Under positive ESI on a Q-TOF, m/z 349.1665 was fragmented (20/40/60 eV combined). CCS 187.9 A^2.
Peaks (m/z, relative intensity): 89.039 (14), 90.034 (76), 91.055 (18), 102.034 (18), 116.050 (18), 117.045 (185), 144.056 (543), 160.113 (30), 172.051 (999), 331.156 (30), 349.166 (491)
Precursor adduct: [M+H]+
exact_mass_neutral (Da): 348.1586
State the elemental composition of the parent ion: C20H21N4O2+
Precursor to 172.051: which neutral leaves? C11H15NO
Molecular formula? C20H20N4O2
Putative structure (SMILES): O=C(c1ccc(-c2ncn[nH]2)cc1)N1CCC(CO)(c2ccccc2)C1
